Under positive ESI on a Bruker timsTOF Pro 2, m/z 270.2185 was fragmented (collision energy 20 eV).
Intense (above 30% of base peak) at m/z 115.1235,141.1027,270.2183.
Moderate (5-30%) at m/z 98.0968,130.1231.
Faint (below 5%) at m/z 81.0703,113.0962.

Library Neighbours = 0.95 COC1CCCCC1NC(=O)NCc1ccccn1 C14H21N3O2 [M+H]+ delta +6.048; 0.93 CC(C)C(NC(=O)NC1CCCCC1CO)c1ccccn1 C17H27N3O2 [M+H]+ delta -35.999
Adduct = [M+H]+
Candidate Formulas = C14H27N3O2 (+3.3 ppm), C7H24FN9O (+9.1 ppm)
Formula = C14H27N3O2
Fragments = 141.1027 C7H13N2O+, 130.1231 C7H16NO+, 115.1235 C6H15N2+, 113.0962 C7H13O+, 98.0968 C6H12N+
Rdbe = 3
Groups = methoxy, tertiary amine, urea, piperidine
Smiles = COCCC1(CNC(=O)NC2CCCN(C)C2)CC1
